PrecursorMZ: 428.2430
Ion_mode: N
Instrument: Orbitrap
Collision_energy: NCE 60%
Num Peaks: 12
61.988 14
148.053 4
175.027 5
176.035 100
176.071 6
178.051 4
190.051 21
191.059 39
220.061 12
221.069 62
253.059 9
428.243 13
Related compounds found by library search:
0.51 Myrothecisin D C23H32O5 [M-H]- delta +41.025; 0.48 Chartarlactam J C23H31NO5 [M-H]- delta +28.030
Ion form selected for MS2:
[M-H]-
Mass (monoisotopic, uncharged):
429.2515
Which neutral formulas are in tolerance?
C19H40ClNO7 (+2.2 ppm), C25H35NO5 (-2.9 ppm), C21H31F4N5 (-3.0 ppm); 33 CHNOPSFCl formulas within 5 ppm
Neutral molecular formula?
C25H35NO5
Structure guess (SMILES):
CC1CCC2C(C)(C)C(O)CCC2(C)C12Cc1c(O)cc3c(c1O2)CN(CCO)C3=O
Structure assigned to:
Stachybotramide
Note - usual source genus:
Stachybotrys
